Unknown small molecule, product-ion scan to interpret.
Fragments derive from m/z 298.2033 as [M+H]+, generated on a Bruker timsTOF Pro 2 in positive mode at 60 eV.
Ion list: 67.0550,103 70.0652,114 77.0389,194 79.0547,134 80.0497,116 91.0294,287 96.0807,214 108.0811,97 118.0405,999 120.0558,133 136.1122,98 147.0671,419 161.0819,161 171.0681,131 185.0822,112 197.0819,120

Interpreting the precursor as [M+H]+ gives M = 298.2033 - 1.0073, i.e. 297.1960 Da.
Formula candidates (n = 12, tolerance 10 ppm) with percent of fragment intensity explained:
C14H24FN5O -1.6 ppm, 47%
C17H23N5 +2.3 ppm, 100%
C16H28ClN3 -3.9 ppm, 35%
C16H27NO4 +6.8 ppm, 55%
C14H27N5S -9.1 ppm, 43%
For C17H23N5, m/z 91.0294 corresponds to C5H3N2+; C16H27NO4 offers no such fragment.
Most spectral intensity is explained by C17H23N5; it sits at +2.3 ppm with RDBE 9.
With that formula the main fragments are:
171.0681 C9H7N4+, loss of C8H17N
161.0819 C8H9N4+, loss of C9H15N
147.0671 C7H7N4+, loss of C10H17N
120.0558 C6H6N3+, loss of C11H18N2
118.0405 C6H4N3+, loss of C11H20N2
96.0807 C6H10N+, loss of C11H14N4
91.0294 C5H3N2+, loss of C12H21N3
79.0547 C6H7+, loss of C11H17N5
77.0389 C6H5+, loss of C11H19N5
Which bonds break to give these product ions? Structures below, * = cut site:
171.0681 *CCN(C*)c1ccc(C#N)c(N)n1
120.0558 *c1ccc(C#N)c(N)n1
118.0405 *c1ccc(C#N)c(N)n1
96.0807 *CCCN(*)C1CC1
Structure: N#Cc1ccc(N2CCC3C(CCCN3C3CC3)C2)nc1N (C17H23N5).
